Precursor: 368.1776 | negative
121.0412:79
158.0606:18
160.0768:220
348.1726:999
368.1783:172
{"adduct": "[M-H]-", "formula": "C21H24FN3O2", "smiles": "c1cnccc1C(=O)N1CCC(NC(=O)C(C)Cc2ccccc2F)CC1", "instrument": "Bruker timsTOF Pro 2", "collision_energy": "20 eV", "ccs": "192.9"}
